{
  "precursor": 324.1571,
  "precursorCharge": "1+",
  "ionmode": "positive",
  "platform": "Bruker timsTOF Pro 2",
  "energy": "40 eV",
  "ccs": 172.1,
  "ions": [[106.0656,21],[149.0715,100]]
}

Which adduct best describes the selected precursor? [M+H]+. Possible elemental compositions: C13H26FN3OS2 (-1.0 ppm), C16H17N7O (+1.1 ppm), C14H22N5O2P (-4.0 ppm); 35 CHNOPSFCl formulas within 10 ppm. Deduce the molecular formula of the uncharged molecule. C16H17N7O. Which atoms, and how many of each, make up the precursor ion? C16H18N7O+. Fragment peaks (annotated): 149.0715 C8H9N2O+; 106.0656 C7H8N+. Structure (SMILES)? O=C(Nc1ccc(Cc2nnn[nH]2)cc1)c1[nH]nc2c1CCCC2. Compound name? N-{4-[(1H-1,2,3,4-tetrazol-5-yl)methyl]phenyl}-4,5,6,7-tetrahydro-2H-indazole-3-carboxamide.
